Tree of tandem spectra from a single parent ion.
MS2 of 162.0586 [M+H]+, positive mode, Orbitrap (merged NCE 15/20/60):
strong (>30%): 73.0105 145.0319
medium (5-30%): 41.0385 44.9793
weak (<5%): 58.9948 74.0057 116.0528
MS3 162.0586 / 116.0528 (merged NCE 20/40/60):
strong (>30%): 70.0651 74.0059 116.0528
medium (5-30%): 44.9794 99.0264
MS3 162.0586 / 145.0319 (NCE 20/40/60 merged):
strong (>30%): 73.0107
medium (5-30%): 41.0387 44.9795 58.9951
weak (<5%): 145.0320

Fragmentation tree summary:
C6H12NO2S+, minus CH2O2 gives C5H10NS+
C6H12NO2S+, minus H3N gives C6H9O2S+
Give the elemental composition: C6H11NO2S
Assign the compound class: Organic acids and derivatives > Carboxylic acids and derivatives > Amino acids, peptides, and analogues
Classify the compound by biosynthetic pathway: Amino acids and Peptides > Small peptides
Best-matching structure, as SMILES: C=CCSCC(N)C(=O)O
Any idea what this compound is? S-allyl-L-cysteine
